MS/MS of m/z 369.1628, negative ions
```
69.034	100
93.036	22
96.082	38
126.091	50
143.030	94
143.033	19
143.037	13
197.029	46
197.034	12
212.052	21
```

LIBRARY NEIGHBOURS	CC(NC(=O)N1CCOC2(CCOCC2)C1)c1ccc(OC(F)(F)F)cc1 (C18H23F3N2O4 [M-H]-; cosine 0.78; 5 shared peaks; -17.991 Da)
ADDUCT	[M-H]-
NEUTRAL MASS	370.1704
CANDIDATE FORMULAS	C12H26N4O9 (+0.3 ppm), C18H24F2N2O4 (-0.9 ppm), C17H22N8S (+3.4 ppm), C18H27FN2O3S (-6.9 ppm); 75 CHNOPSFCl formulas within 10 ppm
FORMULA	C18H24F2N2O4
SMILES	CC(NC(=O)N1CCOC2(CCOCC2)C1)c1ccc(OC(F)F)cc1
NAME	N-{1-[4-(difluoromethoxy)phenyl]ethyl}-1,9-dioxa-4-azaspiro[5.5]undecane-4-carboxamide
INSTRUMENT	Bruker timsTOF Pro 2
COLLISION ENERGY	40 eV
CCS	189.1
